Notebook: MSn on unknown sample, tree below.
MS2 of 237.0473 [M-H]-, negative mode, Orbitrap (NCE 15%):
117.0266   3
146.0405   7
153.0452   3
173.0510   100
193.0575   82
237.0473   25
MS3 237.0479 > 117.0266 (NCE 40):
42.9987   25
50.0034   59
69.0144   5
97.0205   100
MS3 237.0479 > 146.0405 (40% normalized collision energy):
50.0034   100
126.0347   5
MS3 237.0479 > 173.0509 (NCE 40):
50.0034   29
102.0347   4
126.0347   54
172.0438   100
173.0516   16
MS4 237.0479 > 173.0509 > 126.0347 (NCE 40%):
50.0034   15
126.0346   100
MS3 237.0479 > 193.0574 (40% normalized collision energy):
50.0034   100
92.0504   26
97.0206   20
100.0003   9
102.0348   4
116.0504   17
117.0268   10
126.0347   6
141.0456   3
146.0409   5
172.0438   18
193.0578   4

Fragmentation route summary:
C11H7F2N2O2- -(C7H4O2)-> C4H3F2N2-
C11H7F2N2O2- -(CHFO2)-> C10H6FN2- -(CH2FN)-> C9H4N-
C11H7F2N2O2- -(CO2)-> C10H7F2N2-
What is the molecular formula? C11H8F2N2O2. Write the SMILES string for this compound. O=C(O)c1cnn(-c2ccccc2)c1C(F)F.
